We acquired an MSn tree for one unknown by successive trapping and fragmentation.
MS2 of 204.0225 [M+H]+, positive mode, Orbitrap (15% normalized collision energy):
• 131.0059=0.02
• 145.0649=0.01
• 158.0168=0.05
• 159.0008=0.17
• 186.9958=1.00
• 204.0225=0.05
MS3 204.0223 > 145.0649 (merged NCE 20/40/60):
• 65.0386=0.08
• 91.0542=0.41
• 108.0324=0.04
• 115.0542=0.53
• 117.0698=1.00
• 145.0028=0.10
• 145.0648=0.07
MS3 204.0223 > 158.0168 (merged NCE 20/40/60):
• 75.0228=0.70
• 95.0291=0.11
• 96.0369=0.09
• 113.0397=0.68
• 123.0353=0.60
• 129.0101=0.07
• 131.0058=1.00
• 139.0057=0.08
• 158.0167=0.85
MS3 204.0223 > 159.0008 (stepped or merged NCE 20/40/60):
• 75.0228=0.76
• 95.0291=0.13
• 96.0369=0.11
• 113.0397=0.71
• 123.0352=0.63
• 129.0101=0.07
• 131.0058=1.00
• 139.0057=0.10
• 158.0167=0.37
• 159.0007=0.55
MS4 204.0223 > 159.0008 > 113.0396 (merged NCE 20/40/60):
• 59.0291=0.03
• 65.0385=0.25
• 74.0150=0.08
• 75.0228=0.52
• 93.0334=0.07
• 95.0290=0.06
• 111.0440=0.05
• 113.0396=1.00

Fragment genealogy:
C8H8ClFNO2+ -(CH2O2)-> C7H6ClFN+
C8H8ClFNO2+ -(CH3NO)-> C7H5ClFO+
Elemental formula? C8H7ClFNO2. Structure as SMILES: NC(C(=O)O)c1ccc(Cl)c(F)c1. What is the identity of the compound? 4-Chloro-3-fluoro-DL-phenylglycine.
